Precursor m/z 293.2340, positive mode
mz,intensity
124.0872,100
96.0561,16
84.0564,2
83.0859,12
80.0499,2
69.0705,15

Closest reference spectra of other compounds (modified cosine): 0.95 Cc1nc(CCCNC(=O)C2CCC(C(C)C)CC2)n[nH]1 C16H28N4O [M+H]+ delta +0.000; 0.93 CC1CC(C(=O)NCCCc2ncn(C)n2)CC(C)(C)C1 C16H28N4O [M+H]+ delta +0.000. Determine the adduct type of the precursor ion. [M+H]+. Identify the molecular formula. C16H28N4O. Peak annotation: 124.0872 C6H10N3+; 96.0561 C4H6N3+; 69.0705 C5H9+. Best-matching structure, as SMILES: C(CCNC(=O)C1CC(C)CC(C)(C)C1)c1ncnn1C. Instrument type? Bruker timsTOF Pro 2. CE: 60 eV. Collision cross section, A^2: 180.5.
